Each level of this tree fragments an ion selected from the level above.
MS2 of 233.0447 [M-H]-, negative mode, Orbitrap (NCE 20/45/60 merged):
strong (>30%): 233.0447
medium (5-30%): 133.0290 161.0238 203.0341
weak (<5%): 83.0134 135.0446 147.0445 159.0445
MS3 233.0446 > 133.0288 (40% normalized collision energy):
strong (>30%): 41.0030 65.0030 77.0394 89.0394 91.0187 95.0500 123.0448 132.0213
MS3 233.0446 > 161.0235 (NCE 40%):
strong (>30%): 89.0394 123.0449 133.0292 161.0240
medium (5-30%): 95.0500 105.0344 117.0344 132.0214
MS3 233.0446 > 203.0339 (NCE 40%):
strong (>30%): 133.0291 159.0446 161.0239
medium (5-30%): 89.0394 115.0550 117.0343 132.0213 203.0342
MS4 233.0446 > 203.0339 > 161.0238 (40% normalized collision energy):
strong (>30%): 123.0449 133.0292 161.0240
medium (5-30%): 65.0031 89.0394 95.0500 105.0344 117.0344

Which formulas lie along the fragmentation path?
C12H9O5- -(C4H4O3)-> C8H5O2-
C12H9O5- -(C3H4O2)-> C9H5O3-
C12H9O5- -(CH2O)-> C11H7O4- -(C2H2O)-> C9H5O3-
1. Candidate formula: C12H10O5
2. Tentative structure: C(O)c1cc(O)cc2oc(=O)c(C(C)=O)cc12
3. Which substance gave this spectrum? Armillarisin A
